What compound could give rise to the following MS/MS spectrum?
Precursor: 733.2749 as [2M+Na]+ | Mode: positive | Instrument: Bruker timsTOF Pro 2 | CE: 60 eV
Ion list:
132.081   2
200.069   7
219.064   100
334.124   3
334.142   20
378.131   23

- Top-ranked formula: C20H21NO5
- Annotation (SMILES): COc1cccc(OC)c1CC(=O)N1CCc2ccccc2C1C(=O)O
